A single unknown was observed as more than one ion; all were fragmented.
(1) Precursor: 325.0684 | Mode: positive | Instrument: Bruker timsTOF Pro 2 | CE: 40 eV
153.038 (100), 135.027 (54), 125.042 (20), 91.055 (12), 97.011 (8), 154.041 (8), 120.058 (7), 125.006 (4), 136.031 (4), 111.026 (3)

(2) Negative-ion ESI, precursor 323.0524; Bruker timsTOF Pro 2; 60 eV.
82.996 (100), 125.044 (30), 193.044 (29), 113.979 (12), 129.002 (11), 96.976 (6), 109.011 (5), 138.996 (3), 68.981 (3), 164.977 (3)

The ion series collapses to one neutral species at 324.0611 from 325.0684 as [M+H]+; 324.0597 from 323.0524 as [M-H]-.
FORMULA	C14H16N2O3S2
FRAGMENTS	from the [M-H]- precursor, 138.996 C5H3N2OS-, 125.044 C7H9S-, 109.011 C6H5S-, 82.996 C4H3S-
SMILES	COC(=O)Cc1csc(NC(=O)c2sccc2C(C)C)n1
